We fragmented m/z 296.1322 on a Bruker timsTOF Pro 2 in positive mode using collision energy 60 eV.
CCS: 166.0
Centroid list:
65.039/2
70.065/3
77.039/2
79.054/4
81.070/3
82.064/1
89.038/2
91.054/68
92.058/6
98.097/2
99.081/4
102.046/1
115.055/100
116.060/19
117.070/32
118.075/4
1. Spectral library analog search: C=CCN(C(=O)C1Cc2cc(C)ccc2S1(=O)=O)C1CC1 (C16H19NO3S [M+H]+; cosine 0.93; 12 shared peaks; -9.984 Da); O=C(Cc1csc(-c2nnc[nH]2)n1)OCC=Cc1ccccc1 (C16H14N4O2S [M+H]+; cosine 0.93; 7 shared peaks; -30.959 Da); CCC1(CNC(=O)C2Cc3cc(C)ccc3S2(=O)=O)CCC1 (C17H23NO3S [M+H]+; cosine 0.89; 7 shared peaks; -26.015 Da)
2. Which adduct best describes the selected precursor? [M+H]+
3. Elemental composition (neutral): C15H21NO3S
4. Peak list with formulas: 117.070 C9H9+, 115.055 C9H7+, 99.081 C6H11O+, 91.054 C7H7+, 79.054 C6H7+
5. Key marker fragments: 91.054 = benzyl/tropylium, 77.039 = phenyl
6. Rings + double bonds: 6
7. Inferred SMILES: O=S(=O)(NC(C)C1CCCO1)c1ccc2c(c1)CCC2
